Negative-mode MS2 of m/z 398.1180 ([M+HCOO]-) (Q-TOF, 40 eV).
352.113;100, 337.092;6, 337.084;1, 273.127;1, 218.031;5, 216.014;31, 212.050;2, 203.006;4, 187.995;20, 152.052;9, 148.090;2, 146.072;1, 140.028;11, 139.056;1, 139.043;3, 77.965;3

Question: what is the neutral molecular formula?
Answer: C16H20FN3O3S
Question: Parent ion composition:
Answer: C17H21FN3O5S-
Question: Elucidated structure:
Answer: COc1ccc(S(=O)(=O)NCC2CCc3nccn3C2)c(C)c1F
